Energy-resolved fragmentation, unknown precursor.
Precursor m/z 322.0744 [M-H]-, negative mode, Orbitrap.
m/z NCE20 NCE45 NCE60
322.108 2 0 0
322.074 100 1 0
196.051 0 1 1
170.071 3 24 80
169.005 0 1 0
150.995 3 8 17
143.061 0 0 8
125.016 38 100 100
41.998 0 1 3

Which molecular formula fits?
C18H14ClN3O
In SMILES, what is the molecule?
O=C(Cc1ccc(Cl)cc1)Nc1cnc(-c2ccccc2)nc1
